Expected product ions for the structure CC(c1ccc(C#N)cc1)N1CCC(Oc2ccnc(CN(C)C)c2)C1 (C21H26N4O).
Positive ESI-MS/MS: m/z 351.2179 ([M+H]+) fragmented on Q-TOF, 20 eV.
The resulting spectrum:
70.0655 (int. 21) C4H8N+; 130.0655 (int. 9) C9H8N+; 153.1025 (int. 31) C8H13N2O+; 199.1234 (int. 88) C13H15N2+; 351.2184 (int. 100) C21H27N4O+
